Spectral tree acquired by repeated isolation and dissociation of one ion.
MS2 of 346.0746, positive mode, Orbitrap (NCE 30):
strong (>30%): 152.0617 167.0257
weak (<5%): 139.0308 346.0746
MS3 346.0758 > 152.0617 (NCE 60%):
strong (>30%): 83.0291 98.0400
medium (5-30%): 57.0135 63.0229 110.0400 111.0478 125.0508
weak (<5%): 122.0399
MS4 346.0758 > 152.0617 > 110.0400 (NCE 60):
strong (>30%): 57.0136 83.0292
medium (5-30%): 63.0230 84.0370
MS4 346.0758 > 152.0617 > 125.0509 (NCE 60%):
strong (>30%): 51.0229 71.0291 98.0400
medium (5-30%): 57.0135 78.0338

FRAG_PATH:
C17H14ClFN3O2+ -(C10H7ClO2)-> C7H7FN3+ -(CH2N2)-> C6H5FN+
C17H14ClFN3O2+ -(C10H7ClO2)-> C7H7FN3+ -(CHN)-> C6H6FN2+
Question: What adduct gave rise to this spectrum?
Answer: [M+H]+
Question: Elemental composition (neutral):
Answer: C17H13ClFN3O2
Question: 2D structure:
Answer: O=C(Nc1n[nH]c2ccc(F)cc12)C1CCOc2ccc(Cl)cc21
